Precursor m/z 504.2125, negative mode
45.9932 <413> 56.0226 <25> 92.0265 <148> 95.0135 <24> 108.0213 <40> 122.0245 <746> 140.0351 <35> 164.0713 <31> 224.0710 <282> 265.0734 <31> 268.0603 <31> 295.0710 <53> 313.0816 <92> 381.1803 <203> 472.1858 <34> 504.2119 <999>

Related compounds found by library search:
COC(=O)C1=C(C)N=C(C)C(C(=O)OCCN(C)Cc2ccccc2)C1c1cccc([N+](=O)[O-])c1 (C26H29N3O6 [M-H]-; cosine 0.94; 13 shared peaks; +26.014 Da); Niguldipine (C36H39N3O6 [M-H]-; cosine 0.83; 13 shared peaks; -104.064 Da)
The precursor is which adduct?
[M-H]-
Formulas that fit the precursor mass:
C28H31N3O6 (-3.0 ppm), C26H34Cl2FN5 (+4.4 ppm), C21H39ClF3N3OS2 (+4.5 ppm), C18H40N3O9PS (-5.0 ppm); 131 CHNOPSFCl formulas within 5 ppm
What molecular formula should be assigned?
C28H31N3O6
Peak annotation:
381.1803 C22H25N2O4-; 313.0816 C16H13N2O5-; 224.0710 C14H10NO2-; 122.0245 C6H4NO2-; 45.9932 NO2-
double_bond_equivalents:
15
MS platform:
Orbitrap ID-X, MSn scans merged into one pseudo-MS2
Collision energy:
NCE 20/30/40/60 merged
